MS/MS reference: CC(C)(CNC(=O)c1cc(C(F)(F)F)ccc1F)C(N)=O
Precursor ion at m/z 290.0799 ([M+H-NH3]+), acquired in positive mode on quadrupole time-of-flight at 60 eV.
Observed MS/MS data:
['113.021': 5; '143.010': 8 = C7H2F3+; '163.017': 100 = C7H3F4+; '191.012': 25]
